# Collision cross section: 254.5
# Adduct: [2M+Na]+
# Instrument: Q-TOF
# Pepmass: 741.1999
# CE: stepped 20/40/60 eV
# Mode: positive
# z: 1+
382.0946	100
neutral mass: 359.1052
formula: C16H17N5O3S
